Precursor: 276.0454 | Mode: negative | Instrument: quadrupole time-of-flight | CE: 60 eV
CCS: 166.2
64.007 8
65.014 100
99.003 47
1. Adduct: [M-H]-
2. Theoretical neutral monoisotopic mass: 277.0521
3. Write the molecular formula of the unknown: C12H11N3O3S
4. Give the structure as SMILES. O=C(NCc1ccc2c(c1)OCO2)Nc1nccs1
